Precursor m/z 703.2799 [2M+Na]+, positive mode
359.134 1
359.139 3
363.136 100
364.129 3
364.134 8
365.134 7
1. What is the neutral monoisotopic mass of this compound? 340.1457
2. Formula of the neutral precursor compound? C16H24N2O4S
3. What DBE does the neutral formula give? 6
4. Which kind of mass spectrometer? Bruker timsTOF Pro 2
5. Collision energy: 20/40/60 eV combined
6. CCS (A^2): 255.8
